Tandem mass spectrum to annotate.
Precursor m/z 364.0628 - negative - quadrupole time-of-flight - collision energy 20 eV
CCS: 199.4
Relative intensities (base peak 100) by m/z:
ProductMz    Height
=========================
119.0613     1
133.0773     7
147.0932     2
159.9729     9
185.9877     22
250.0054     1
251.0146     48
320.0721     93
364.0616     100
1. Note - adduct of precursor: [M-H]-
2. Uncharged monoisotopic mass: 365.0698
3. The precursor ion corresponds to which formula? C17H16Cl2N3O2-
4. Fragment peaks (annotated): 320.0721 C16H16Cl2N3-; 185.9877 C8H6Cl2N-; 159.9729 C6H4Cl2N-; 133.0773 C8H9N2-
5. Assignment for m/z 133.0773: C8H9N2-
6. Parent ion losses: CO2 (carbon dioxide) to 320.0721
7. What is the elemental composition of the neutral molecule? C17H17Cl2N3O2
8. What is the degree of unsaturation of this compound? 10
9. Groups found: carboxylic acid, tertiary amine, aniline nitrogen, benzene ring, pyridine, piperazine, aryl chloride
10. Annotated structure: O=C(O)c1cccnc1CN1CCN(c2ccc(Cl)c(Cl)c2)CC1
